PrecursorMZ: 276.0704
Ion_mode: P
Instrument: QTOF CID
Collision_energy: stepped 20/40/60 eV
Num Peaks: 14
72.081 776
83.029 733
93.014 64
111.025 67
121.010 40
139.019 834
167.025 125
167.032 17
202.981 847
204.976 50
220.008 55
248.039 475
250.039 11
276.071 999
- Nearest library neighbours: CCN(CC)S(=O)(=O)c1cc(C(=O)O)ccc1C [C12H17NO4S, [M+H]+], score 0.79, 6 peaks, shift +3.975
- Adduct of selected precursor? [M+H]+
- What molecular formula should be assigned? C11H14FNO4S
- Assigned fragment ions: 202.981 C7H4FO4S+, 139.019 C7H4FO2+, 72.081 C4H10N+
- Double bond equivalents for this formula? 5
- SMILES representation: CCN(CC)S(=O)(=O)c1ccc(F)c(C(=O)O)c1
